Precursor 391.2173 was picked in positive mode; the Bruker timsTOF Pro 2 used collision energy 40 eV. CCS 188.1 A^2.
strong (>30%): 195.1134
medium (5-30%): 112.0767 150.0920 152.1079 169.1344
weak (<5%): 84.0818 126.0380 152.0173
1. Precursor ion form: [M+H]+
2. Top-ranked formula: C20H30N4O2S
3. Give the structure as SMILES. O=C1CC(C2CCCCN2C(=O)NCC(c2cccs2)N2CCCC2)CN1
